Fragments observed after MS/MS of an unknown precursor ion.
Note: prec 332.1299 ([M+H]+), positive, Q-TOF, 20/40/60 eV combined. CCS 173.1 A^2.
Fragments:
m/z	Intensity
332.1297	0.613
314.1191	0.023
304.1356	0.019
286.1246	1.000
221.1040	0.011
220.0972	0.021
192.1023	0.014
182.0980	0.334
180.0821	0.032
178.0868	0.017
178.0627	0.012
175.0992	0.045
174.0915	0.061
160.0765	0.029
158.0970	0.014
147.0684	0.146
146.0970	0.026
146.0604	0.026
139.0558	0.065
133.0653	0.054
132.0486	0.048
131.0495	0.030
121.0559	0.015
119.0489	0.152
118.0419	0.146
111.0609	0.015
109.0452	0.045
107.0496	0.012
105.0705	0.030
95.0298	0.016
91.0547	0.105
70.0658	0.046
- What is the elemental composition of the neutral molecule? C18H18FNO4
- What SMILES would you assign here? O=C(O)C1c2ccccc2OCCN1CCOc1ccccc1F
- State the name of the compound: 4-[2-(2-fluorophenoxy)ethyl]-2,3,4,5-tetrahydro-1,4-benzoxazepine-5-carboxylic acid
